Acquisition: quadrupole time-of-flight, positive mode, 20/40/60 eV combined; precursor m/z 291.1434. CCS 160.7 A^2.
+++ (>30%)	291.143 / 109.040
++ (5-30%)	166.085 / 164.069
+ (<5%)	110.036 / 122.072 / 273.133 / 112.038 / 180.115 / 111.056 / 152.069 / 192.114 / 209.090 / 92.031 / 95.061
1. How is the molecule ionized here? [M+H]+
2. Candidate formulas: C12H17F3N4O (+2.3 ppm), C9H19ClN8O (-3.1 ppm), C10H22F3N2O2P (-3.4 ppm); 20 CHNOPSFCl formulas within 10 ppm
3. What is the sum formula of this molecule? C12H17F3N4O
4. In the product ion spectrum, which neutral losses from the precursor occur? H2O (water) to 273.133
5. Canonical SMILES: C1C(CNC(=O)c2ccnn2C)CCN1CC(F)(F)F
